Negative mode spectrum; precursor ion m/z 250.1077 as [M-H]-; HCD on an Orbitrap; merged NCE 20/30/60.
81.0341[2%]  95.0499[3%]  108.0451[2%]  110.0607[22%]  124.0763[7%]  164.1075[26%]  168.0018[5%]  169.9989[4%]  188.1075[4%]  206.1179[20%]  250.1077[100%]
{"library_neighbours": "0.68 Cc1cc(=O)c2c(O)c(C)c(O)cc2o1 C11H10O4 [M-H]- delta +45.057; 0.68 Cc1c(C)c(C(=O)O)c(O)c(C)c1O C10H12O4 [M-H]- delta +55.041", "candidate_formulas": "C8H18ClN5O2 (+0.3 ppm), C7H18N5O3P (+1.0 ppm), C14H18FNS (+2.3 ppm), C13H17NO4 (-3.1 ppm); 5 CHNOPSFCl formulas within 5 ppm", "formula": "C13H17NO4", "fragments": "206.1179 C12H16NO2-, 188.1075 C12H14NO-, 164.1075 C10H14NO-, 124.0763 C7H10NO-, 110.0607 C6H8NO-, 95.0499 C6H7O-", "rdbe": "6", "smiles": "Cc1cc(C)c(C(=O)N2CCCCC2C(=O)O)o1"}
